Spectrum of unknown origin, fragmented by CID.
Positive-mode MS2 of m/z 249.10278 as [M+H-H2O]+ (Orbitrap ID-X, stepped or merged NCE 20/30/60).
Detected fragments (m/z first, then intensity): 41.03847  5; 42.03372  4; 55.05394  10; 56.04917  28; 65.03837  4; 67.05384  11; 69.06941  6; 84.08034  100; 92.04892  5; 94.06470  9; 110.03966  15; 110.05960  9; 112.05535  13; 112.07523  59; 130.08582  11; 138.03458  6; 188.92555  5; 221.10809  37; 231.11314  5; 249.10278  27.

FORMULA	C13H15FN2O3
SMILES	C1CC(C(=O)O)CN(C(=O)Nc2ccccc2F)C1
